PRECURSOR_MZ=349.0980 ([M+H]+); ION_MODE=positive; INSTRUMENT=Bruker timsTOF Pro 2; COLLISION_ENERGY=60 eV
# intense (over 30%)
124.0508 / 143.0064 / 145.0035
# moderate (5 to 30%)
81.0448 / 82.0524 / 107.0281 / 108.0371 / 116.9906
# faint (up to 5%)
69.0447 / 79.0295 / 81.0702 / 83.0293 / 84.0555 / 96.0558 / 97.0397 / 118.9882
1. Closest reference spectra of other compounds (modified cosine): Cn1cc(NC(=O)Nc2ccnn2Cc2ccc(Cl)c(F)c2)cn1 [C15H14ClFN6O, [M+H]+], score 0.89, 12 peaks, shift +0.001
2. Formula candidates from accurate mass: C10H11F3N8O3 (+0.3 ppm), C7H16Cl2F2N10 (+0.8 ppm), C15H14ClFN6O (+1.6 ppm), C12H12N8O5 (-6.7 ppm), C10H21ClN2O9 (-8.1 ppm); 108 CHNOPSFCl formulas within 10 ppm
3. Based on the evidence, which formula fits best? C15H14ClFN6O
4. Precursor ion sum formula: C15H15ClFN6O+
5. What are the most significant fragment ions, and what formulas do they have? 143.0064 C7H5ClF+; 124.0508 C5H6N3O+; 108.0371 C7H5F+; 107.0281 C7H4F+; 81.0448 C4H5N2+
6. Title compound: 1-{1-[(4-chloro-3-fluorophenyl)methyl]-1H-pyrazol-5-yl}-3-(3-methyl-1H-pyrazol-4-yl)urea
7. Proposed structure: Cc1n[nH]cc1NC(=O)Nc1ccnn1Cc1ccc(Cl)c(F)c1
